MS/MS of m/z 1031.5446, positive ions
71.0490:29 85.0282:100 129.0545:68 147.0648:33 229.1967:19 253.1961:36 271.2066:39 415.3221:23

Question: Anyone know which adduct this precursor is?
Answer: [M+H]+
Question: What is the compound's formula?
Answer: C51H82O21
Question: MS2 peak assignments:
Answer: 129.0545 C6H9O3+; 85.0282 C4H5O2+; 71.0490 C4H7O+
Question: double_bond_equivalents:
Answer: 11
Question: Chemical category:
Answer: Lipids and lipid-like molecules > Steroids and steroid derivatives > Steroidal glycosides
Question: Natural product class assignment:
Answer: Terpenoids; Steroids; Furostane steroids
Question: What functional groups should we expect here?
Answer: alcohol, glycoside, steroid-type tetracycle
Question: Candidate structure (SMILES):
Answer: CC1=C(CCC(C)COC2OC(CO)C(O)C(O)C2O)OC2CC3C4CC=C5CC(OC6OC(CO)C(OC7OC(C)C(O)C(O)C7O)C(O)C6OC6OC(C)C(O)C(O)C6O)CCC5(C)C4CCC3(C)C12
Question: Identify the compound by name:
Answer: Pseudoprotodioscin
Question: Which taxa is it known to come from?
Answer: Smilax china, Dioscorea panthaica, Smilax stans, Asparagus cochinchinensis and others
Question: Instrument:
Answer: Orbitrap ID-X
Question: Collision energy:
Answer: NCE 20%
